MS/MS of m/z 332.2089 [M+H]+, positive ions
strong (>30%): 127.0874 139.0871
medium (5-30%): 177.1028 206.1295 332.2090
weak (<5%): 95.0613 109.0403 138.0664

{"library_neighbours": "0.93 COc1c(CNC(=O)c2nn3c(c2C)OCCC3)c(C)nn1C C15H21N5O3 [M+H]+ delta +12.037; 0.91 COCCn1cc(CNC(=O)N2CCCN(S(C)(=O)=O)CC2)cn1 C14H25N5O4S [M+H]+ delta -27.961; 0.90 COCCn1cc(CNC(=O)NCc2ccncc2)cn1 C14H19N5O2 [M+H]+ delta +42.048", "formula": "C17H25N5O2", "rdbe": "8", "groups": "amide, methoxy, pyrazole", "smiles": "c1nn(C2CCCC2)c(C)c1C(=O)NCc1cnn(CCOC)c1", "instrument": "Bruker timsTOF Pro 2", "collision_energy": "20 eV", "ccs": "193.7"}
